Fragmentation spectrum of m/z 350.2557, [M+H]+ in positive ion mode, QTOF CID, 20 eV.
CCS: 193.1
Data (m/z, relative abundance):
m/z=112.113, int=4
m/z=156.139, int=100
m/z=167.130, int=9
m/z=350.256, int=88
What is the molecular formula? C18H31N5O2. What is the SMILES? C1COCCC1NC(C(=O)N1CCN(c2cnn(C)c2)CC1)C(C)C.
